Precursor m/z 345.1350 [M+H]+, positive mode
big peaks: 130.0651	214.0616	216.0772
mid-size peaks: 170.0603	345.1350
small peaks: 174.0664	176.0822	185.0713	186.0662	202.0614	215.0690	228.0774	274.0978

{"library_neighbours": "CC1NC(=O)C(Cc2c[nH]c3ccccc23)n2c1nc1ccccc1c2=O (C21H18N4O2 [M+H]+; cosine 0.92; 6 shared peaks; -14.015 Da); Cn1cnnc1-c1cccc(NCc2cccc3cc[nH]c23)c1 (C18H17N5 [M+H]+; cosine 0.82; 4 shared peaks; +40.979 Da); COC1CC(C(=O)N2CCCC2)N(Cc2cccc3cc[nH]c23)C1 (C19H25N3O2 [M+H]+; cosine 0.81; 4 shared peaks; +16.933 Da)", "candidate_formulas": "C14H21ClF4N2O (-0.4 ppm), C20H16N4O2 (+1.2 ppm), C17H17FN4O3 (-2.2 ppm); 40 CHNOPSFCl formulas within 5 ppm", "formula": "C20H16N4O2", "fragments": "228.0774 C12H10N3O2+; 216.0772 C11H10N3O2+; 214.0616 C11H8N3O2+; 202.0614 C10H8N3O2+; 174.0664 C9H8N3O+; 170.0603 C11H8NO+; 130.0651 C9H8N+", "diagnostic_ions": "130.0651 = indolylmethyl (quinolinium)", "class": "Organoheterocyclic compounds > Diazanaphthalenes > Benzodiazines", "groups": "lactam, benzene ring, indole, pyrimidine", "smiles": "O=C1NCc2nc3ccccc3c(=O)n2C1Cc1c[nH]c2ccccc12", "name": "Glyantrypine", "main_genus": "Aspergillus", "instrument": "Orbitrap ID-X", "collision_energy": "NCE 30"}
